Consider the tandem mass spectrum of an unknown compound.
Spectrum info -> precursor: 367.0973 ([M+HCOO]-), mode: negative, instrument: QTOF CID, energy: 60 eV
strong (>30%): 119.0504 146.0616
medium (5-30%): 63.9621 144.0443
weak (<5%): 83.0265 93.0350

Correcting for [M+HCOO]-, the parent compound comes out at 367.0973 - 44.9982 = 322.0991 Da.
Elemental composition C15H18N2O4S (+1.1 ppm, RDBE 8), picked from 68 formulas within 10 ppm.
Interpretation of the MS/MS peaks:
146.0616 C9H8NO-, loss of C7H11NO5S
144.0443 C9H6NO-, loss of C7H13NO5S
119.0504 C8H7O-, loss of C8H12N2O5S
83.0265 C3H3N2O-, loss of C13H16O5S
63.9621 O2S-, loss of C16H19N2O4
These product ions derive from O=C(NCc1cc2ccccc2o1)NCC1CCS(=O)(=O)C1, molecular formula C15H18N2O4S.
